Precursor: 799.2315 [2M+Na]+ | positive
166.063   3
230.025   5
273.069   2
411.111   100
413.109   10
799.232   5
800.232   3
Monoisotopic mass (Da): 388.1205. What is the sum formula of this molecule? C18H20N4O4S. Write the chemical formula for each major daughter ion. 230.025 C10H9NNaO2S+, 166.063 C10H9NNa+. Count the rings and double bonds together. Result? 11. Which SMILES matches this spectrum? COC1CC(c2nc(C)no2)N(S(=O)(=O)c2cccc3cc(C)cnc23)C1. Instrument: Bruker timsTOF Pro 2. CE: stepped 20/40/60 eV. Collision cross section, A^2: 256.6.
